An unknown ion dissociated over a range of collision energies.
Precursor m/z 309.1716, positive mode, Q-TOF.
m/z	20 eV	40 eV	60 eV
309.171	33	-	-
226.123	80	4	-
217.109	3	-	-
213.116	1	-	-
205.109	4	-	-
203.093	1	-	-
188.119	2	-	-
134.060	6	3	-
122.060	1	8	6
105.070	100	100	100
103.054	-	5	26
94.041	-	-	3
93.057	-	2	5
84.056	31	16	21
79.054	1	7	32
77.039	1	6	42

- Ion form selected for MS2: [M+H]+
- Which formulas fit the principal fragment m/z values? 226.123 C15H16NO+; 105.070 C8H9+; 103.054 C8H7+; 84.056 C3H6N3+; 79.054 C6H7+; 77.039 C6H5+
- State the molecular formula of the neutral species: C18H20N4O
- Give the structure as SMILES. Cc1ccccc1COc1cccc(NCc2ncnn2C)c1
